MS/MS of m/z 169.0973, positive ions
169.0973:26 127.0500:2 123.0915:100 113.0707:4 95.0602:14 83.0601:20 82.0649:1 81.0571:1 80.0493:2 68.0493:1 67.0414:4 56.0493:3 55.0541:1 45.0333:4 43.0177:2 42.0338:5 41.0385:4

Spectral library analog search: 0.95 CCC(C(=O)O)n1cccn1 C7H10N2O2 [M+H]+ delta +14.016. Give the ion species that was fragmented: [M+H]+. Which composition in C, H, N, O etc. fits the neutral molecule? C8H12N2O2. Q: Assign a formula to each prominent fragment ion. 123.0915 C7H11N2+; 113.0707 C5H9N2O+; 95.0602 C5H7N2+; 83.0601 C4H7N2+; 45.0333 C2H5O+. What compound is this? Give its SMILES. c1(C)ccn(C(CC)C(=O)O)n1. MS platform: Orbitrap ID-X, MSn scans merged into one pseudo-MS2. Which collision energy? merged NCE 20/30/40/60.
